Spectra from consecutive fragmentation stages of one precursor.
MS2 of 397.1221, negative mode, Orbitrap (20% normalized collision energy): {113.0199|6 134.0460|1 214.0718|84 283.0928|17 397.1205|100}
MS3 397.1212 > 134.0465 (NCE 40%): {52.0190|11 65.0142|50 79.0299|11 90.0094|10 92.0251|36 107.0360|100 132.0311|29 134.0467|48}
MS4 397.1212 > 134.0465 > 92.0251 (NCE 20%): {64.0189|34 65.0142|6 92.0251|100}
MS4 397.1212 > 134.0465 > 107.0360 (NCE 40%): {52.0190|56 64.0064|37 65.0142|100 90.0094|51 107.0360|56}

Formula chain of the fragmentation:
C19H15F2N6O2- -(C14H11F2NO2)-> C5H4N5- -(CH2N2)-> C4H2N3-
C19H15F2N6O2- -(C14H11F2NO2)-> C5H4N5- -(CHN)-> C4H3N4-
Question: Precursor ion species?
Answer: [M-H]-
Question: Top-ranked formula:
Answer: C19H16F2N6O2
Question: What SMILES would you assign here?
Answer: O=C(NCCn1ncc2c(NCc3ccco3)ncnc21)c1ccc(F)cc1F
